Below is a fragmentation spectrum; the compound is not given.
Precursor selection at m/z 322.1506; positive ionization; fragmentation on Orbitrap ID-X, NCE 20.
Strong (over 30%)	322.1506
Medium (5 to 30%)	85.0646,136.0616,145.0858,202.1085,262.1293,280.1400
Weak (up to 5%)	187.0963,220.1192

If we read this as [M+H]+, the neutral should be 322.1506 - 1.0073 = 321.1433 Da.
16 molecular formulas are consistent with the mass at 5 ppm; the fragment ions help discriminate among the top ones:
C14H19N5O4 -1.2 ppm, 100%
C10H23F3N3O3P +1.3 ppm, 72%
C9H19F4N5O3 +2.9 ppm, 70%
Peak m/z 136.0616 is consistent with C5H6N5+, a subformula of C14H19N5O4 but not of C10H23F3N3O3P.
C14H19N5O4 accounts for the largest share of fragment intensity and is selected (-1.2 ppm, RDBE 8).
Key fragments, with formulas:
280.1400 C12H18N5O3+, loss of ketene (C2H2O)
262.1293 C12H16N5O2+, loss of acetic acid (C2H4O2)
202.1085 C10H12N5+, loss of C4H8O4
187.0963 C9H15O4+, loss of C5H5N5
145.0858 C7H13O3+, loss of C7H7N5O
136.0616 C5H6N5+, loss of C9H14O4
85.0646 C5H9O+, loss of C9H11N5O3
Pieces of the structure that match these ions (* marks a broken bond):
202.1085 *CC(C*)CCn1cnc2cnc(N)nc21
187.0963 *CCC(COC(C)=O)COC(C)=O
136.0616 *n1cnc2cnc(N)nc21
The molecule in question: famciclovir (C14H19N5O4), SMILES Nc1ncc2ncn(CCC(COC(C)=O)COC(C)=O)c2n1.
